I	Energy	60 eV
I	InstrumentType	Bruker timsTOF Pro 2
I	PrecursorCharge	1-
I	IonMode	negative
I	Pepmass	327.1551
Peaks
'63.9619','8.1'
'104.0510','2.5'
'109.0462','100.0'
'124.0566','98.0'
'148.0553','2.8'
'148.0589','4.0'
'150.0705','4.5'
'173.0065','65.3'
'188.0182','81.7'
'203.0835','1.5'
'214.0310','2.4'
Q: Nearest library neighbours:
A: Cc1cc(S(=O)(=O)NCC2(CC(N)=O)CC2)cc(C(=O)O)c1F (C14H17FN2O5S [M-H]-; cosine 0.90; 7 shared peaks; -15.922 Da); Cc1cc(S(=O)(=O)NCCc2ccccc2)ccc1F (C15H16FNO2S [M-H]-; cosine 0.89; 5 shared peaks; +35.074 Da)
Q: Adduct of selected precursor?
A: [M-H]-
Q: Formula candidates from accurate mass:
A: C16H25FN2O2S (+0.9 ppm), C13H26F2N2O3S (-2.6 ppm), C20H25O2P (+9.6 ppm); 42 CHNOPSFCl formulas within 10 ppm
Q: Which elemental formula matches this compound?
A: C16H25FN2O2S
Q: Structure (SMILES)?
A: Cc1cc(S(=O)(=O)NC2CC(C)(C)NC(C)(C)C2)ccc1F
Q: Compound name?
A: 4-fluoro-3-methyl-N-(2,2,6,6-tetramethylpiperidin-4-yl)benzene-1-sulfonamide
